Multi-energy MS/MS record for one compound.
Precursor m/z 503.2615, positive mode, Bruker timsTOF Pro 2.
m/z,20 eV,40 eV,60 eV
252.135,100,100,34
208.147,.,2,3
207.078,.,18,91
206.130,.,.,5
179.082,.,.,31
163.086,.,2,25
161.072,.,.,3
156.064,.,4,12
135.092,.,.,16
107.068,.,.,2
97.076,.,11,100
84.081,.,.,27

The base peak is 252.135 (C12H18N3O3+) when the collision energy is low and 97.076 (C5H9N2+) when it is high.
{"adduct": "[2M+H]+", "fragments": "252.135 C12H18N3O3+; 207.078 C10H11N2O3+; 179.082 C9H11N2O2+; 163.086 C9H11N2O+; 156.064 C7H10NO3+; 135.092 C8H11N2+; 97.076 C5H9N2+; 84.081 C5H10N+", "formula": "C12H17N3O3", "smiles": "CCN1C(=O)CC(C(=O)O)C1c1nccn1CC"}
